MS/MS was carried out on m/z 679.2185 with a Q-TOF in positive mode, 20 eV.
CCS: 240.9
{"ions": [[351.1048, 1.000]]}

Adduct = [2M+Na]+
Formula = C16H21FO4S
Rdbe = 6
